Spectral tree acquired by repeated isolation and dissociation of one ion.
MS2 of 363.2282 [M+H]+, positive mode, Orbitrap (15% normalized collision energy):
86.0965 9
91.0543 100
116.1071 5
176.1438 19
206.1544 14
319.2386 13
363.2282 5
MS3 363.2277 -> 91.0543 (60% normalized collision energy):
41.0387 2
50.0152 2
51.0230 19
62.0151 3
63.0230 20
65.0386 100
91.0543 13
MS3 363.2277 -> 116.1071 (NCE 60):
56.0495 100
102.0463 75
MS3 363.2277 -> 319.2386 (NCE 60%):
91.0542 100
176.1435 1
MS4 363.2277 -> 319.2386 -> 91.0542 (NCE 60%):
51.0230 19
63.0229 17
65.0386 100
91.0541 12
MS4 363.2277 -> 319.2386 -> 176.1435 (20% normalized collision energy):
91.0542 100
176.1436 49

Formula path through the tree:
C20H31N2O4+ -(C13H24N2O4)-> C7H7+
C20H31N2O4+ -(C14H17NO3)-> C6H14NO+
C20H31N2O4+ -(CO2)-> C19H31N2O2+ -(C12H24N2O2)-> C7H7+
C20H31N2O4+ -(CO2)-> C19H31N2O2+ -(C7H13NO2)-> C12H18N+
Candidate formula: C20H30N2O4
Canonical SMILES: C(C=O)(CC(C)C)NC(=O)C(NC(=O)OCc1ccccc1)C(C)CC
Annotated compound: Z-Ile-Leu-aldehyde
